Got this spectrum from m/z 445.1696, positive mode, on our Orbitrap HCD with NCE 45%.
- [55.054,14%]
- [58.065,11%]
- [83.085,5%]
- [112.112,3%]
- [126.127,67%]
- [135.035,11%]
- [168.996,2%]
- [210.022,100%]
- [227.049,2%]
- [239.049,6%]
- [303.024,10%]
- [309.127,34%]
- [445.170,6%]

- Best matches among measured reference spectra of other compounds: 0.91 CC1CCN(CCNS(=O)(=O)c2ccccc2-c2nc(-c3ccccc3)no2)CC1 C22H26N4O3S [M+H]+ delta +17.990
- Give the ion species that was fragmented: [M+H]+
- What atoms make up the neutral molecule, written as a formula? C22H25FN4O3S
- Propose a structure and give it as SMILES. CC1CCCCN1CCNS(=O)(=O)c1ccccc1-c1nc(-c2ccc(F)cc2)no1
- Chemical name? 2-[3-(4-FLUOROPHENYL)-1,2,4-OXADIAZOL-5-YL]-N-[2-(2-METHYLPIPERIDIN-1-YL)ETHYL]BENZENE-1-SULFONAMIDE
